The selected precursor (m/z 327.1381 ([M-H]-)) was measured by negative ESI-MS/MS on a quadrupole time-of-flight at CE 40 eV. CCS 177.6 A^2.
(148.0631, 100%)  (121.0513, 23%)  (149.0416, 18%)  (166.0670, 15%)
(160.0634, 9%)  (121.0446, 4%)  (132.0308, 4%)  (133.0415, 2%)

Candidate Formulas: C16H17FN6O (+1.8 ppm), C12H23ClF2N4O2 (-7.3 ppm), C9H22FN6O4P (+9.0 ppm); 50 CHNOPSFCl formulas within 10 ppm
Formula: C16H17FN6O
Fragments: 149.0416 C9H6FO-, 148.0631 C6H6N5-, 121.0513 C5H5N4-
Smiles: NC(=O)C(CNc1ncnc2c1cnn2C)Cc1ccc(F)cc1
